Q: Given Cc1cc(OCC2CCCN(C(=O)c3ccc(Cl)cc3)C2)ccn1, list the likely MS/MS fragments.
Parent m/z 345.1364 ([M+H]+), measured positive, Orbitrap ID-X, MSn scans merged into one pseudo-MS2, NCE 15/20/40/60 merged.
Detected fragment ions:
51.023:0.02 [C4H3+]
53.002:0.02 [C3HO+]
74.015:0.02 [C6H2+]
75.023:0.37 [C6H3+]
84.984:0.03
93.033:0.02 [C6H5O+]
111.000:0.07 [C6H4Cl+]
129.010:0.17
138.995:1.00 [C7H4ClO+]
139.005:0.27
236.084:0.55 [C13H15ClNO+]
345.136:0.06 [C19H22ClN2O2+]
